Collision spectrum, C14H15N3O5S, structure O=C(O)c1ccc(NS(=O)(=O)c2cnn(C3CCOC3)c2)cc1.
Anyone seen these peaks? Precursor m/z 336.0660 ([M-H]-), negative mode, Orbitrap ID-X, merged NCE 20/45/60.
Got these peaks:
#,MZ,Abundance,label
1,65.014,3.0,C3HN2-
2,67.030,5.5,C3H3N2-
3,90.034,5.4,C6H4N-
4,91.042,7.8,C6H5N-
5,92.050,2.7,C6H6N-
6,130.053,2.5,
7,134.024,6.4,C7H4NO2-
8,135.032,31.7,C7H5NO2-
9,137.072,19.0,C7H9N2O-
10,222.034,2.2,C9H8N3O2S-
11,292.076,3.6,C13H14N3O3S-
12,336.066,100.0,C14H14N3O5S-
